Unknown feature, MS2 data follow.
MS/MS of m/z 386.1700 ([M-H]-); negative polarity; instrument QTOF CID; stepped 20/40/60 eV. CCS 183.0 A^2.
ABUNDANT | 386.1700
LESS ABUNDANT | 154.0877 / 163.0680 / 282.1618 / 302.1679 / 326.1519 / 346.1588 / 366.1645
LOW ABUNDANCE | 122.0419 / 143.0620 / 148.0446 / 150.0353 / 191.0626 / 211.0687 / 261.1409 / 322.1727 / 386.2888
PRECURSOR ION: C18H23F3N3O3-
FORMULA: C18H24F3N3O3
GROUPS: carboxylic acid; amide; piperidine; pyrazole; trifluoromethyl
SMILES: Cc1nn(CC(F)(F)F)c(C)c1C(C)C(=O)N1CCCC2(CC2C(=O)O)C1
